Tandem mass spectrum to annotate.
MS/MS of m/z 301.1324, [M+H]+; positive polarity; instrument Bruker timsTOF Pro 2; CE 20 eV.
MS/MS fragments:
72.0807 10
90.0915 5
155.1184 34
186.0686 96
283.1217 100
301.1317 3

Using [M+H]+, the arithmetic 301.1324 - 1.0073 gives 300.1251 Da for M.
Taking C14H21ClN2O3 from the 37 candidates at 10 ppm (+3.5 ppm error, RDBE 5).
Fragment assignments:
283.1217 C14H20ClN2O2+, loss of water (H2O)
186.0686 C9H13ClNO+, loss of C5H9NO2
155.1184 C8H15N2O+, loss of C6H7ClO2
90.0915 C4H12NO+, loss of C10H10ClNO2
72.0807 C4H10N+, loss of C10H12ClNO3
Here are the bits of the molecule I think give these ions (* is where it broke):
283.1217 *C(C)(C)CNC(=O)NCC(C)Oc1cccc(Cl)c1
186.0686 *NCC(C)Oc1cccc(Cl)c1
155.1184 *C(C)CNC(=O)NCC(*)(C)C
90.0915 *NCC(C)(C)O
Final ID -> CC(CNC(=O)NCC(C)(C)O)Oc1cccc(Cl)c1 | C14H21ClN2O3
